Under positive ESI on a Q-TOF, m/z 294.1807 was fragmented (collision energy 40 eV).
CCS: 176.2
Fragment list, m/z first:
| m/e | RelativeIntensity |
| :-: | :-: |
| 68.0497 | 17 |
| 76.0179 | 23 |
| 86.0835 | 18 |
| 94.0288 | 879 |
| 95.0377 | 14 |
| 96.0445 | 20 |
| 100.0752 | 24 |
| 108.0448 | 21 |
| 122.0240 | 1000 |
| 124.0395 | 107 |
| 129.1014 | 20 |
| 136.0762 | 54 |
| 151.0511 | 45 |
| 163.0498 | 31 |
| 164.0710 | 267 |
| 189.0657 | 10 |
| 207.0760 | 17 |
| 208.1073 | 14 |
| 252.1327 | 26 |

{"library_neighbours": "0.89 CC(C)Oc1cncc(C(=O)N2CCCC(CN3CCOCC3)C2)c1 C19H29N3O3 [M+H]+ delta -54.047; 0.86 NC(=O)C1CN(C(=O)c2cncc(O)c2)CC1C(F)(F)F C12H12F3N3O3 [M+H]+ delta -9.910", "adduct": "[M+H]+", "candidate_formulas": "C15H23N3O3 (-1.8 ppm), C13H22F3N3O (+6.6 ppm), C13H28NO4P (-7.4 ppm), C11H27N5S2 (+9.0 ppm); 13 CHNOPSFCl formulas within 10 ppm", "formula": "C15H23N3O3", "fragments": "164.0710 C9H10NO2+, 122.0240 C6H4NO2+, 94.0288 C5H4NO+", "rdbe": "6", "smiles": "C1(N(C)C)CN(C(=O)c2cncc(OC(C)C)c2)CC1O"}
